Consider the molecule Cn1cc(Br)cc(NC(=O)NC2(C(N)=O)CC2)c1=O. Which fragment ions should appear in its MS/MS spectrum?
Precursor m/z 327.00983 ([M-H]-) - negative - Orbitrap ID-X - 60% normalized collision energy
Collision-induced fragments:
125.03585|16
82.02979|8
78.91884|100
52.01909|6
41.99833|83
